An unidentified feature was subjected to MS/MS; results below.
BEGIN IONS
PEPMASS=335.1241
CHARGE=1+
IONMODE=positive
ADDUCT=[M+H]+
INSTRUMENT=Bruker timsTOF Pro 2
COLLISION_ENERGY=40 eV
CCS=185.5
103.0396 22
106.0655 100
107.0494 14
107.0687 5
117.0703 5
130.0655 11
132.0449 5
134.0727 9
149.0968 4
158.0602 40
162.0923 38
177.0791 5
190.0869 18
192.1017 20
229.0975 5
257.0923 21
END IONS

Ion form [M+H]+; neutral M computed as 335.1241 - 1.0073 = 334.1168.
Q: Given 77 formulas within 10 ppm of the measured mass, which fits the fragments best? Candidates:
C12H14F4N6O +0.9 ppm, 93%
C16H18N2O6 +1.0 ppm, 98%
C17H14N6O2 -3.0 ppm, 93%
The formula C16H18N2O6 best accounts for the observed fragments, at +1.0 ppm and RDBE 9.
Peak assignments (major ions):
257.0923 C14H13N2O3+, loss of C2H6O3
192.1017 C11H14NO2+, loss of C5H5NO4
190.0869 C11H12NO2+, loss of C5H7NO4
162.0923 C10H12NO+, loss of C6H7NO5
158.0602 C10H8NO+, loss of C6H11NO5
106.0655 C7H8N+, loss of C9H11NO6
103.0396 C4H7O3+, loss of C12H12N2O3
Structural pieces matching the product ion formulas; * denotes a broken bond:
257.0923 *C(*)(C)C(=O)Nc1ccc(CN2C(=O)CCC2=O)cc1
192.1017 *Cc1ccc(NC(=O)C(*)(C)OC)cc1
190.0869 *c1ccc(CN2C(=O)CCC2=O)cc1
106.0655 *Cc1ccc(N*)cc1
Answer: C16H18N2O6, COC(C)(C(=O)O)C(=O)Nc1ccc(CN2C(=O)CCC2=O)cc1
Stereochemical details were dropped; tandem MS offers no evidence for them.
